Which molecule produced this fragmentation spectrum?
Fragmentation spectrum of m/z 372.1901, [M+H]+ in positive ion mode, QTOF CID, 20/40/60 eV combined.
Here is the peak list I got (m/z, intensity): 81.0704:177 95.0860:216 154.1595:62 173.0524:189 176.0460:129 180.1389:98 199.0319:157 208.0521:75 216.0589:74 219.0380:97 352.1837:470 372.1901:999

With [M+H]+ as the ion type, we get M = 372.1901 - 1.0073 = 371.1828.
Considering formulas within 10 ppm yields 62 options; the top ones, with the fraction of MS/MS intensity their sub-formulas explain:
C11H24F3N9S +0.2 ppm, 84%
C13H22FN9O3 -0.4 ppm, 84%
C18H24F3N3O2 +2.1 ppm, 100%
C12H26FN5O7 +3.2 ppm, 83%
C21H23F2N3O +5.1 ppm, 88%
The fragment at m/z 176.0460 argues against C21H23F2N3O, since only C18H24F3N3O2 gives a fit, namely C8H6N3O2+.
Top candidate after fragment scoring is C18H24F3N3O2 at +2.1 ppm with RDBE 7.
Product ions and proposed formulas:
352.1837 C18H24F2N3O2+, loss of hydrogen fluoride (FH)
219.0380 C8H6F3N2O2+, loss of C10H19N
216.0589 C8H8F2N3O2+, loss of C10H17F
208.0521 C9H7FN3O2+, loss of C9H18F2
199.0319 C8H5F2N2O2+, loss of C10H20FN
176.0460 C8H6N3O2+, loss of C10H19F3
173.0524 C7H7F2N2O+, loss of C11H18FNO
95.0860 C7H11+, loss of C11H14F3N3O2
81.0704 C6H9+, loss of C12H16F3N3O2
Each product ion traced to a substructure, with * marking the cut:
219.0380 *C(=O)Nc1ccc(OC)nc1C(F)(F)F
95.0860 *C(*)C1CCCCC1
81.0704 *C1CCCCC1
In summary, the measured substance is COc1ccc(NC(=O)N2CCCC2C2CCCCC2)c(C(F)(F)F)n1, of composition C18H24F3N3O2.
